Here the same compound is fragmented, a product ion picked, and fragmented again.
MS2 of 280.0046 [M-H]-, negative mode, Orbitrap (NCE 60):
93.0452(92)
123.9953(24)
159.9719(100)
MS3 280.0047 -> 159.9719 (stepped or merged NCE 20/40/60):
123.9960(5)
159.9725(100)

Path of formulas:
C12H8Cl2N3O- -(C6H4N2O)-> C6H4Cl2N-
Empirical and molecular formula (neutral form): C12H9Cl2N3O
SMILES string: O=C(Nc1cccnc1)Nc1cc(Cl)ccc1Cl
